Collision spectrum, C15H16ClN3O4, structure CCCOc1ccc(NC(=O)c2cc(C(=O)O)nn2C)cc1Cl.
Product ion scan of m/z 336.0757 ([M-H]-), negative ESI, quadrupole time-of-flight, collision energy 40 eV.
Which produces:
LESS ABUNDANT: 140.998	163.991 [C8H3ClNO-]	178.007 [C9H5ClNO-]	179.014	205.017	206.026	222.021. ABUNDANT: 167.986 [C7H3ClNO2-].
Ion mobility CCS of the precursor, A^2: 182.3
